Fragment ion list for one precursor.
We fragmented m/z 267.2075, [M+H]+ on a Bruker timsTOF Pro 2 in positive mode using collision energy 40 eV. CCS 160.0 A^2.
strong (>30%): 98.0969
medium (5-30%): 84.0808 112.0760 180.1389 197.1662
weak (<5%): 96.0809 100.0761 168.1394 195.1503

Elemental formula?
C15H26N2O2
Inferred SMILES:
CC(C)C(=O)N1CCC(CN2CCCCC2=O)CC1
